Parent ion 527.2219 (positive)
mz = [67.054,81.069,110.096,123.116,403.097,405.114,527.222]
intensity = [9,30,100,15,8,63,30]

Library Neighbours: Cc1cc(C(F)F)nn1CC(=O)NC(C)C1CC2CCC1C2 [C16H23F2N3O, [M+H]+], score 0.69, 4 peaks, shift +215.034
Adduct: [M]+
Formula: C30H37Cl2N2O2+
Fragments: 405.114 C21H23Cl2N2O2+, 403.097 C21H21Cl2N2O2+, 123.116 C9H15+, 110.096 C7H12N+, 81.069 C6H9+, 67.054 C5H7+
Class: 1-benzopyrans
Groups: amide; quaternary ammonium; benzene ring; piperidine; aryl chloride
Smiles: CC[N+]1(CC2=CCCCCCC2)CCC(NC(=O)C2c3cc(Cl)ccc3Oc3ccc(Cl)cc32)CC1
Instrument: Orbitrap ID-X
Collision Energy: 20% (normalized)
